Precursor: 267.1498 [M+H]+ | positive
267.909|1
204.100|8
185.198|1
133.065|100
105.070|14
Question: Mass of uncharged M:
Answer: 266.1431
Question: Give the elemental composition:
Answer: C14H19FN2O2
Question: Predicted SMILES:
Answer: Cc1cccc(C(=O)NC(C)C(=O)NCCF)c1C
Question: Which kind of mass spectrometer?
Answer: Bruker timsTOF Pro 2
Question: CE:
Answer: 20 eV
Question: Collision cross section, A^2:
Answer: 228.0
